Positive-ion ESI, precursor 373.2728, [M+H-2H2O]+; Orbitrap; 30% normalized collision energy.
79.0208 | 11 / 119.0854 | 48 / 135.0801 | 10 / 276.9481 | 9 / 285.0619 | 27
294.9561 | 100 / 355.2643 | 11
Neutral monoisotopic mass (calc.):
408.2876
Candidate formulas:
C24H40O5 (-2.3 ppm), C17H40N6O3S (-3.9 ppm), C25H44S2 (-4.4 ppm); 15 CHNOPSFCl formulas within 5 ppm
Neutral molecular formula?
C24H40O5
